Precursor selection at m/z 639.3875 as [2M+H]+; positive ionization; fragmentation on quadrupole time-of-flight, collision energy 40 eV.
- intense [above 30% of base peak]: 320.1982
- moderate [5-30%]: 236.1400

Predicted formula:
C17H25N3O3
Annotated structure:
C(=O)(NC1CCN(C(=O)CC(C)C)CC1)c1cccc(=O)n1C
